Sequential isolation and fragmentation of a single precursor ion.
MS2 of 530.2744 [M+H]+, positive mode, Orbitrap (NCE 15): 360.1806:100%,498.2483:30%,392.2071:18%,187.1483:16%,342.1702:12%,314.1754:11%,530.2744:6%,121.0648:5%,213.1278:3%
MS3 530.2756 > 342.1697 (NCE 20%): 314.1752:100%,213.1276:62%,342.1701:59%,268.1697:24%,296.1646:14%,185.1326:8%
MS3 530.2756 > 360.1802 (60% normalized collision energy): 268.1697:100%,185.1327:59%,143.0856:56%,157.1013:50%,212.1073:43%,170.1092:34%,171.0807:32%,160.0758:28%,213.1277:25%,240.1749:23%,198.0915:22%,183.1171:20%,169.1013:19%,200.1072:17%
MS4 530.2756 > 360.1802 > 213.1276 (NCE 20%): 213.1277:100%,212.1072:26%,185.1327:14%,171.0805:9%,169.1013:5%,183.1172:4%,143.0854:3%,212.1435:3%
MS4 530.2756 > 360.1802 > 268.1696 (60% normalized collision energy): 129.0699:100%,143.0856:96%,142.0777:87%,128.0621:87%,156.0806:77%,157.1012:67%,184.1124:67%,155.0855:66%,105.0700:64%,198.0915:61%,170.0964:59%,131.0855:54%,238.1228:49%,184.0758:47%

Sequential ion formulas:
C29H40NO8+ -(C9H16O4)-> C20H24NO4+
C29H40NO8+ -(C9H14O3)-> C20H26NO5+ -(C5H9NO4)-> C15H17O+
Formula	C29H39NO8
Class	Carboxylic acids and derivatives / Amino acids, peptides, and analogues
Smiles	CC=CC=CC=CC(=O)OC1C(OC)C2=C(C(=O)N(C(CCC(=O)O)C(=O)O)C2)C2(C)CCCC(C)(C)C12
